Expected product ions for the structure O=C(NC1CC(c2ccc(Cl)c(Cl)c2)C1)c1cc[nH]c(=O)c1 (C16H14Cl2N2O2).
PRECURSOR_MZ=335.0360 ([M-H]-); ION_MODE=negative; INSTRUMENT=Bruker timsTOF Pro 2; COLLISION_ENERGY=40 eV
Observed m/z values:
≤ 5 %: m/z 135.055
5–30 %: m/z 120.045, 136.040, 148.027, 335.038
> 30 %: m/z 94.030, 163.051
Ion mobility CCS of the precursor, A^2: 191.3
